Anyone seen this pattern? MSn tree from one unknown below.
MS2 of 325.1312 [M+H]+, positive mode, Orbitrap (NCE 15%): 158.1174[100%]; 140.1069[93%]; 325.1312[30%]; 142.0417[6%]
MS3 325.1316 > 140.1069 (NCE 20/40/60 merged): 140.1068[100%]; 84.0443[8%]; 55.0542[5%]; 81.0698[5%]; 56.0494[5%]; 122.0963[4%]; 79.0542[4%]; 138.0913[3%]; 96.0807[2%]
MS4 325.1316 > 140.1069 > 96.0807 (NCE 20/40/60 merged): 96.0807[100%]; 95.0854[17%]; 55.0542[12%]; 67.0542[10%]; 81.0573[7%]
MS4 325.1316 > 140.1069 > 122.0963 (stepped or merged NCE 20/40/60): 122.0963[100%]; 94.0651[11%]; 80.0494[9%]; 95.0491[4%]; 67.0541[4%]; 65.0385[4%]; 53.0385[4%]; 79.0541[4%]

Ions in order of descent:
C16H22ClN2O3+ -(C8H8ClNO2)-> C8H14NO+ -(C2H4O)-> C6H10N+
C16H22ClN2O3+ -(C8H8ClNO2)-> C8H14NO+ -(H2O)-> C8H12N+
{"formula": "C16H21ClN2O3", "smiles": "O=C(O)CCC1CCCCN1C(=O)NCc1cccc(Cl)c1", "name": "3-(1-{[(3-chlorophenyl)methyl]carbamoyl}piperidin-2-yl)propanoic acid"}
